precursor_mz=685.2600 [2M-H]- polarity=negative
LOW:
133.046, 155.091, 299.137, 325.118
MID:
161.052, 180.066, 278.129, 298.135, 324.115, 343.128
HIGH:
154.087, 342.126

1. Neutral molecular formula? C18H18FN3O3
2. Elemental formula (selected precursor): C36H35F2N6O6-
3. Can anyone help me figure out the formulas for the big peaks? 342.126 C18H17FN3O3-, 161.052 C9H6FN2-, 154.087 C8H12NO2-
4. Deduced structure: O=C(O)C1CC12CCN(C(=O)c1c[nH]nc1-c1ccc(F)cc1)CC2
5. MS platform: Bruker timsTOF Pro 2
6. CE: 60 eV
7. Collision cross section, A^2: 260.4
